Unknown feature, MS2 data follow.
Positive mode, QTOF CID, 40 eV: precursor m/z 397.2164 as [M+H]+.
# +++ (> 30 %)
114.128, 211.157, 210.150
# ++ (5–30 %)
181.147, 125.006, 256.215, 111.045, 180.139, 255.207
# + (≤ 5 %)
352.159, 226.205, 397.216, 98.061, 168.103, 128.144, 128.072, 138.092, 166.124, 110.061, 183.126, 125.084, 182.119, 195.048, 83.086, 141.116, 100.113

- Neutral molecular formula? C20H32N2O4S
- Predicted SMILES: O=S(=O)(c1ccccc1)C1(C(=O)NCC(CC(C)C)N(C)C)CCOCC1
